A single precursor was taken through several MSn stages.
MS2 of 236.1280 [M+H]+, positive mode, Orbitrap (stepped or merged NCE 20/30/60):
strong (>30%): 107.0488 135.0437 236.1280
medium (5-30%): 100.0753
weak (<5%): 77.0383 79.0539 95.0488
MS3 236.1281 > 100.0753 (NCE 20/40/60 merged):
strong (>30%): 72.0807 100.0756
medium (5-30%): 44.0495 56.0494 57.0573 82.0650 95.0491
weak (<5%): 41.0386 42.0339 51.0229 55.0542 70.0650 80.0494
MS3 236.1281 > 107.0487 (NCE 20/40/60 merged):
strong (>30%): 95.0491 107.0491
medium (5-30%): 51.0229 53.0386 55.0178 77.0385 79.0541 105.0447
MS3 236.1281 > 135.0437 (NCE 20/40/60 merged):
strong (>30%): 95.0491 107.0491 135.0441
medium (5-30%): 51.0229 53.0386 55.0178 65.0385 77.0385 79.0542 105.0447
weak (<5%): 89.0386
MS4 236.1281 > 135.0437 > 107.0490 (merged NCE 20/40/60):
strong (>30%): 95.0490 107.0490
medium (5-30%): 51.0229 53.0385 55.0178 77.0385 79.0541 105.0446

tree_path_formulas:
C13H18NO3+ -(C8H8O2)-> C5H10NO+
C13H18NO3+ -(C6H11NO2)-> C7H7O+
C13H18NO3+ -(C5H11NO)-> C8H7O2+ -(CO)-> C7H7O+
Q: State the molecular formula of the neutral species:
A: C13H17NO3
Q: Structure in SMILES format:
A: CC1CN(Cc2ccc(C(=O)O)cc2)CCO1
